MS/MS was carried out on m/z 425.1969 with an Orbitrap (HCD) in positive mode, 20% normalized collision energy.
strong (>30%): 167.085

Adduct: [M+H]+
Formula: C26H24N4O2
Name: 4-{[4-(diphenylmethyl)piperazin-1-yl]carbonyl}phthalazin-1(2H)-one
Smiles: O=C(c1n[nH]c(=O)c2ccccc12)N1CCN(C(c2ccccc2)c2ccccc2)CC1
